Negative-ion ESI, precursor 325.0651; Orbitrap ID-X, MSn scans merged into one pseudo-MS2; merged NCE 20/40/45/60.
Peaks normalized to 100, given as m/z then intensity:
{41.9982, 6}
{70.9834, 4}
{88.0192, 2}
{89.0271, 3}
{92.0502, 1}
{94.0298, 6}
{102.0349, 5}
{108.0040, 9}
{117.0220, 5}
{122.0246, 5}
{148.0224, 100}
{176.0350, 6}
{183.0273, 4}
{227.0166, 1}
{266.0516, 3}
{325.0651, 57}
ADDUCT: [M-H]-
NEUTRAL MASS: 326.0725
PRECURSOR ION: C17H13N2O3S-
FRAGMENTS: 176.0350 C9H6NO3-; 148.0224 C8H6NS-; 117.0220 C7H3NO-; 102.0349 C7H4N-; 41.9982 CNO-
DIAGNOSTIC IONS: 41.9982 = cyanate
FORMULA: C17H14N2O3S
RDBE: 12
GROUPS: ester; amide; methoxy; benzene ring; thiazole
SMILES: COC(=O)c1ccc(NC(=O)c2ccc3nc(C)sc3c2)cc1
NAME: 4-[[(2-methyl-1,3-benzothiazol-6-yl)-oxomethyl]amino]benzoic acid methyl ester
